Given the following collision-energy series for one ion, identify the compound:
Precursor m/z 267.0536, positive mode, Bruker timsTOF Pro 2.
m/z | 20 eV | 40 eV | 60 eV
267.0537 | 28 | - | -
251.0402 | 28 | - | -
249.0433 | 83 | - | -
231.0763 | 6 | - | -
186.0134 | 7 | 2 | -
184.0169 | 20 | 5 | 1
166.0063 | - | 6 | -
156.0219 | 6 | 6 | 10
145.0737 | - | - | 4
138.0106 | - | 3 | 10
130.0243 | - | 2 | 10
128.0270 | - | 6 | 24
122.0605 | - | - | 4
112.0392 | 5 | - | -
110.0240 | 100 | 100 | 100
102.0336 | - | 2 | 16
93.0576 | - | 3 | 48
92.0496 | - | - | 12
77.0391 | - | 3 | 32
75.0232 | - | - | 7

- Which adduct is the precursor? [M+H]+
- Formula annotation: C12H11ClN2O3
- Any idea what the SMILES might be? Cc1cc(C(=O)Nc2cc(Cl)cc(C)c2O)no1
